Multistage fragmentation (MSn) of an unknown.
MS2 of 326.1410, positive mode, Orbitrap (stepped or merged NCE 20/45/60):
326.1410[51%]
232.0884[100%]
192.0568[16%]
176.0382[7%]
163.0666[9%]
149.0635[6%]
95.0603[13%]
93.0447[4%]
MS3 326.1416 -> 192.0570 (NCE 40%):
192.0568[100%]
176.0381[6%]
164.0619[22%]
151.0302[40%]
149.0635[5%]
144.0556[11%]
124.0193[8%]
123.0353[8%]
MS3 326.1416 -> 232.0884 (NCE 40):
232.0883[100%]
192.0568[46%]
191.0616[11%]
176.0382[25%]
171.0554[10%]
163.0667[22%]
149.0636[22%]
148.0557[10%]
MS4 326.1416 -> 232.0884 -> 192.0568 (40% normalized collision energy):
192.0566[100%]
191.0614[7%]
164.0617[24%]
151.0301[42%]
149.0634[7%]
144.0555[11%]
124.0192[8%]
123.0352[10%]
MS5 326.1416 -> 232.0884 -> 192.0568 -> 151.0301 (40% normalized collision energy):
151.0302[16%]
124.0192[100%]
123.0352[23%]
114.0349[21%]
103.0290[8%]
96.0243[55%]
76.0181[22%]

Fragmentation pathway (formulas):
C17H17FN5O+ -(C5H6N2)-> C12H11FN3O+
adduct: [M+H]+
formula: C17H16FN5O
smiles: c1(C)cc(C)nn1-c1ccc(NC(=O)c2cc(C)ncn2)cc1F
